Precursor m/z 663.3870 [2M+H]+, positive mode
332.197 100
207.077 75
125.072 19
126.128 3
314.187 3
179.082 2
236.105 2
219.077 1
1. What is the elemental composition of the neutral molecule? C18H25N3O3
2. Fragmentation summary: 332.197 C18H26N3O3+, 207.077 C10H11N2O3+, 125.072 C6H9N2O+
3. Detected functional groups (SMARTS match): amide, lactam, methoxy, pyridine
4. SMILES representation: COc1ccncc1NC(=O)C1CC(=O)N(C2CCC(C)CC2)C1
5. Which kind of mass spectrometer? Bruker timsTOF Pro 2
6. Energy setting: stepped 20/40/60 eV
7. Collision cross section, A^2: 261.8
